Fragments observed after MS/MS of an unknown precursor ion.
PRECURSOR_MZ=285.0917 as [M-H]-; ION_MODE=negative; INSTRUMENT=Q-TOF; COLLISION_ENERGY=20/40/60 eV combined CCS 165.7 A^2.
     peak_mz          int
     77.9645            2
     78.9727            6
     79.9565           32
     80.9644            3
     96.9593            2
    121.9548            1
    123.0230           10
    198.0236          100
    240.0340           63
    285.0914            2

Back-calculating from [M-H]-, 285.0917 + 1.0073 yields a neutral mass of 286.0990 Da.
43 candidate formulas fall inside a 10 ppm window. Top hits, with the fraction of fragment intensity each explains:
C12H18N2O4S +0.9 ppm, 100%
C15H15ClN4 +1.6 ppm, 79%
C9H19FN2O5S -3.1 ppm, 100%
C7H19ClN6O2S +3.9 ppm, 82%
C16H10N6 +8.0 ppm, 79%
Tie-break: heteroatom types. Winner C12H18N2O4S (+0.9 ppm, RDBE 5); runner-up C9H19FN2O5S needs more element kinds.
Reading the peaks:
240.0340 C10H10NO4S-, loss of dimethylamine or ethylamine (C2H7N)
198.0236 C8H8NO3S-, loss of C4H9NO
123.0230 C2H7N2O2S-, loss of C10H10O2
79.9565 O3S-, loss of C12H17N2O
78.9727 HNO2S-, loss of C12H16NO2
Bond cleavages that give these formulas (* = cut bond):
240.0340 *S(=O)(=O)NC(CC(=O)O)c1ccc(C)cc1
123.0230 *NS(=O)(=O)N(C)C
78.9727 *NS(*)(=O)=O
Result: 3-[(dimethylsulfamoyl)amino]-3-(4-methylphenyl)propanoic acid | C12H18N2O4S | Cc1ccc(C(CC(=O)O)NS(=O)(=O)N(C)C)cc1
Stereochemistry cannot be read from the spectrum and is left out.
